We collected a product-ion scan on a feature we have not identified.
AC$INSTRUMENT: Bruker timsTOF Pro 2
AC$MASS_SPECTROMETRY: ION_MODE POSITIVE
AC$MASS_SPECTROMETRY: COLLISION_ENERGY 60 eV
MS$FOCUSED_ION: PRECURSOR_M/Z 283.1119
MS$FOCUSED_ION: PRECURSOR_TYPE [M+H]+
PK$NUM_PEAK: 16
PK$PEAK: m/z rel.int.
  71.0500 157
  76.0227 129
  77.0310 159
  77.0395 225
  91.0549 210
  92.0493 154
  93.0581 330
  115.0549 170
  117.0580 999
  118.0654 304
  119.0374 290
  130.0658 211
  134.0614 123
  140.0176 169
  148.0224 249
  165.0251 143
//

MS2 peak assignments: 148.0224 C8H6NS+, 119.0374 C7H5NO+, 118.0654 C8H8N+, 117.0580 C8H7N+, 93.0581 C6H7N+
Annotation, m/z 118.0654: C8H8N+
Which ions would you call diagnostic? 77.0395 = phenyl
Formula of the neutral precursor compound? C13H18N2O3S
Compute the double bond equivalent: 6
Compound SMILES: CN=S(C)(=O)c1cccc(NC(=O)C2CCCO2)c1
